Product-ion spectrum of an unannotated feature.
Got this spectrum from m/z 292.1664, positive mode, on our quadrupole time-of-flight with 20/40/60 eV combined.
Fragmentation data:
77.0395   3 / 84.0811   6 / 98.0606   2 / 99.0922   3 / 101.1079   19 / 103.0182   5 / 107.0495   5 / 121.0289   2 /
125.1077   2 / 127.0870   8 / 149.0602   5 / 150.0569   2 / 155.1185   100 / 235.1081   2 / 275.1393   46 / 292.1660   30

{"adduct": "[M+H]+", "precursor_ion": "C15H22N3O3+", "neutral_losses": "H3N (ammonia) to 275.1393", "diagnostic_ions": "77.0395 = phenyl", "formula": "C15H21N3O3", "rdbe": "7", "groups": "amide; secondary amine; benzene ring; piperazine", "smiles": "CC1CN(C(=O)CCOc2ccc(C(N)=O)cc2)CCN1", "name": "4-[3-(3-methylpiperazin-1-yl)-3-oxopropoxy]benzamide"}
